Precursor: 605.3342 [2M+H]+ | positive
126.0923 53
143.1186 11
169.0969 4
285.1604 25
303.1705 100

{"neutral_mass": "302.1630", "formula": "C17H22N2O3", "fragments": "303.1705 C17H23N2O3+, 285.1604 C17H21N2O2+, 169.0969 C8H13N2O2+, 143.1186 C7H15N2O+, 126.0923 C7H12NO+", "groups": "amide, lactam, alcohol, benzene ring", "smiles": "c1cccc2c1CC(O)(C(=O)NC1CCC(=O)NC1(C)C)C2", "instrument": "Bruker timsTOF Pro 2", "collision_energy": "40 eV", "ccs": "246.1"}
